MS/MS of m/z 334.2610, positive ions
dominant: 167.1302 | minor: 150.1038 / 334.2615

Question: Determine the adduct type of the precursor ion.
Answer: [M+H]+
Question: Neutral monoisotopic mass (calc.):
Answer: 333.2529
Question: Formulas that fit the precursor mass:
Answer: C18H31N5O (+2.6 ppm), C17H36ClN3O (-2.9 ppm), C17H35NO5 (+6.6 ppm), C15H35N5OS (-7.5 ppm); 7 CHNOPSFCl formulas within 10 ppm
Question: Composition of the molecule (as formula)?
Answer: C18H31N5O
Question: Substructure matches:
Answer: primary amine, urea, pyrrolidine, imidazole
Question: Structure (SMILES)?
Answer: CCC1(C)CCC(NC(=O)N2CC(N)C(c3cn(C)cn3)C2)CC1
Question: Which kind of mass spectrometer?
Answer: Bruker timsTOF Pro 2
Question: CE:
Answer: 20 eV
Question: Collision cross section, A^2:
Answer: 191.3
